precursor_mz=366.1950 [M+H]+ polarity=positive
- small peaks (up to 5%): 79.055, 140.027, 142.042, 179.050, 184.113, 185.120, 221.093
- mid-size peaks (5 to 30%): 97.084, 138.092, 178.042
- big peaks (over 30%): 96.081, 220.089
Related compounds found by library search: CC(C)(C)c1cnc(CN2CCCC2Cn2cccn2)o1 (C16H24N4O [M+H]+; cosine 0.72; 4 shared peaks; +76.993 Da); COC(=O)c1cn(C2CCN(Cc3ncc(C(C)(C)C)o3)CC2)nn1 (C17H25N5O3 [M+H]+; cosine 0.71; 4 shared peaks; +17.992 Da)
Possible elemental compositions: C19H28ClN3O2 (+2.0 ppm), C15H21F2N9 (-2.9 ppm), C25H23N3 (-4.0 ppm), C14H29Cl2N7 (+4.3 ppm), C14H28ClF4N3O (+5.5 ppm); 42 CHNOPSFCl formulas within 10 ppm
Assigned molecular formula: C19H28ClN3O2
Fragment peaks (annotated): 220.089 C13H15ClN+, 185.120 C13H15N+, 184.113 C13H14N+, 178.042 C10H9ClN+, 142.042 C7H9ClN+, 140.027 C7H7ClN+, 138.092 C8H12NO+, 96.081 C6H10N+
2D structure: CC(=O)NC1CCC(Nc2ccc(Cl)c(CN3CCOCC3)c2)CC1
Instrument: Bruker timsTOF Pro 2
CE: 40 eV
Collision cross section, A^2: 181.8
